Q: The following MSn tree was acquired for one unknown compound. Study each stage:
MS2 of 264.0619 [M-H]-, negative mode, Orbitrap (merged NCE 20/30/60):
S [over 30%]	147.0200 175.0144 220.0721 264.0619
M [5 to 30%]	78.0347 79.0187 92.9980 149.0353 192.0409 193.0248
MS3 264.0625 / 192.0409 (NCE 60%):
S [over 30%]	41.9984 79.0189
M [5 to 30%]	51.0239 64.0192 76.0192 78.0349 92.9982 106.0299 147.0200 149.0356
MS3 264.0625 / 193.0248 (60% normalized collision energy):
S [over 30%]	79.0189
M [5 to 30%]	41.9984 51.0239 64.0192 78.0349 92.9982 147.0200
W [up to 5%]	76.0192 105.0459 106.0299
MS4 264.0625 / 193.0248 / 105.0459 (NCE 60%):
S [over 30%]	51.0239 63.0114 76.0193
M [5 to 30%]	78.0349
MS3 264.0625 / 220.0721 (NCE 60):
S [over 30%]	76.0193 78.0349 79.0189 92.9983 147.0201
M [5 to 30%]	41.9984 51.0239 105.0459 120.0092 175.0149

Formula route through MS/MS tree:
C11H10N3O5-, minus C3H4O2 gives C8H6N3O3-
C11H10N3O5-, minus CO2 gives C10H10N3O3-
Question: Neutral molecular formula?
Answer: C11H11N3O5
Question: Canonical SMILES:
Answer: OC(=O)C(C)NC(=O)c1c(C)oc2nc[nH]c(=O)c12
